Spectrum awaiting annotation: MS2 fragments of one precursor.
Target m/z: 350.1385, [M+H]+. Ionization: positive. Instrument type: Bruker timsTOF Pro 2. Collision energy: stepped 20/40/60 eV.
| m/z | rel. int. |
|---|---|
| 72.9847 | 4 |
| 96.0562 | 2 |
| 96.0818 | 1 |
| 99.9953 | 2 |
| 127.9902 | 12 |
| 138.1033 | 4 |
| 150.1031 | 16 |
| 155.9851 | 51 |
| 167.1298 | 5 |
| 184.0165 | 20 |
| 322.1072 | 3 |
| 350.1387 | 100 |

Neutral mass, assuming [M+H]+: 350.1385 - 1.0073 = 349.1312 Da.
formula_candidates=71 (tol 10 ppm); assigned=C16H20ClN5O2; error=+1.9 ppm; rdbe=9
Interpreting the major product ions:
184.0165 C8H7ClNO2+, loss of C8H14N4
167.1298 C8H15N4+, loss of C8H6ClNO2
155.9851 C6H3ClNO2+, loss of C10H18N4
150.1031 C8H12N3+, loss of C8H9ClN2O2
127.9902 C5H3ClNO+, loss of C11H18N4O
Which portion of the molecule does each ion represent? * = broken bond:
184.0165 *C(=O)c1cnc(OCC)c(Cl)c1
167.1298 *NCc1nnc2n1CCCCC2
155.9851 *Oc1ncc(C(*)=O)cc1Cl
150.1031 *Cc1nnc2n1CCCCC2
The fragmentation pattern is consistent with CCOc1ncc(C(=O)NCc2nnc3n2CCCCC3)cc1Cl, formula C16H20ClN5O2.
